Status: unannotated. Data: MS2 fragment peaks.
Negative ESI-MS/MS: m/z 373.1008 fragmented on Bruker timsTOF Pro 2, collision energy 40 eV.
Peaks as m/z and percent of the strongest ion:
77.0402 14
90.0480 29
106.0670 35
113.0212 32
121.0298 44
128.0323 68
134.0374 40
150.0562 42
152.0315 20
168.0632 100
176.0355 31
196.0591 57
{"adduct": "[M-H]-", "neutral_mass": "374.1078", "precursor_ion": "C19H15F2N2O4-", "fragments": "196.0591 C10H8F2NO-; 168.0632 C9H8F2N-; 150.0562 C8H8NO2-; 128.0323 C6H4F2N-; 121.0298 C7H5O2-", "formula": "C19H16F2N2O4", "rdbe": "12", "groups": "carboxylic acid, amide, lactam, benzene ring, aryl fluoride", "smiles": "C1(=O)C(C(=O)NCc2ccc(C(=O)O)cc2)CCN1c1cc(F)cc(F)c1"}
